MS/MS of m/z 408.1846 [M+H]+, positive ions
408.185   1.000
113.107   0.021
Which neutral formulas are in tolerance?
C21H27ClFN3O2 (-0.6 ppm), C19H23F2N5O3 (+1.0 ppm), C14H26F5N5OS (-1.2 ppm), C15H32Cl2FN3O4 (+4.7 ppm); 52 CHNOPSFCl formulas within 5 ppm
From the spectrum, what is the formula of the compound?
C21H27ClFN3O2
Any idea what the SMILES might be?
CN1CCN(CC#CCOC2CCN(C(=O)c3c(F)cccc3Cl)CC2)CC1
What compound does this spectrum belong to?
1-(4-{[1-(2-chloro-6-fluorobenzoyl)piperidin-4-yl]oxy}but-2-yn-1-yl)-4-methylpiperazine
Which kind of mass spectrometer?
Orbitrap ID-X
Which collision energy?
NCE 20%
